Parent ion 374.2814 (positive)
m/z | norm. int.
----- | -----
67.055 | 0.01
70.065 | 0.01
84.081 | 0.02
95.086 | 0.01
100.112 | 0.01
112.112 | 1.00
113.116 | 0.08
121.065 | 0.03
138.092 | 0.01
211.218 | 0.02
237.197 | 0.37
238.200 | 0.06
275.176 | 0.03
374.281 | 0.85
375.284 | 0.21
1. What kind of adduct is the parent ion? [M+H]+
2. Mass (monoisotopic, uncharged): 373.2729
3. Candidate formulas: C15H35N9S (+1.4 ppm), C22H35N3O2 (+3.2 ppm), C17H36ClN7 (+5.5 ppm); 15 CHNOPSFCl formulas within 10 ppm
4. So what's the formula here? C22H35N3O2
5. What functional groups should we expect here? phenol, tertiary amine, urea, benzene ring, piperidine
6. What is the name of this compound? N-[2-(4-hydroxyphenyl)ethyl]-4-[2-(2-methylpiperidin-1-yl)ethyl]piperidine-1-carboxamide
7. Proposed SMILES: CC1CCCCN1CCC1CCN(C(=O)NCCc2ccc(O)cc2)CC1
8. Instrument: Bruker timsTOF Pro 2
9. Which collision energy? 20/40/60 eV combined
10. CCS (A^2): 187.9
